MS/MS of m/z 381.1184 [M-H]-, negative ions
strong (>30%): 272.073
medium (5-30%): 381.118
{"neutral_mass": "382.1264", "candidate_formulas": "C10H17F3N10OS (-0.7 ppm), C20H19FN4OS (-1.8 ppm), C11H22N6O7S (-3.6 ppm), C22H22O4S (+4.7 ppm); 66 CHNOPSFCl formulas within 5 ppm", "formula": "C20H19FN4OS", "fragments": "272.073 C13H12N4OS-", "groups": "methoxy; thioether; benzene ring; indole; aryl fluoride", "smiles": "COCCn1c(SCc2ccccc2F)nnc1-c1c[nH]c2ccccc12", "instrument": "Orbitrap ID-X", "collision_energy": "NCE 15%"}
